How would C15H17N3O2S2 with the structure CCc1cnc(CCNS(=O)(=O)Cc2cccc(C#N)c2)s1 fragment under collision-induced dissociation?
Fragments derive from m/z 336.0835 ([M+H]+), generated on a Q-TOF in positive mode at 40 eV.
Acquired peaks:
MZ 116.050 INT 100
MZ 128.053 INT 10
MZ 89.039 INT 9
MZ 127.046 INT 6
MZ 140.054 INT 2
CCS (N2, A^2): 175.2
